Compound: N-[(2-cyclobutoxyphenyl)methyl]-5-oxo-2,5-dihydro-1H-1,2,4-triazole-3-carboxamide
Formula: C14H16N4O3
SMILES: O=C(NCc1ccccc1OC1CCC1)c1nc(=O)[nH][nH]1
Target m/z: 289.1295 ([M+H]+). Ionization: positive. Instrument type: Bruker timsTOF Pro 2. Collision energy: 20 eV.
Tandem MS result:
tall (> 30 %)	107.050,119.050,129.042,161.097
medium (5–30 %)	91.055,112.015,133.066,141.042,183.089,235.084,289.130
short (≤ 5 %)	105.071,133.102,146.073,247.082
